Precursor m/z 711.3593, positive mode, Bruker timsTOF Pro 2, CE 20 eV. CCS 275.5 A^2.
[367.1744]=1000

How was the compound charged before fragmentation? [2M+Na]+. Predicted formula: C18H24N4O3. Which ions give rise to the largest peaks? 367.1744 C18H24N4NaO3+.
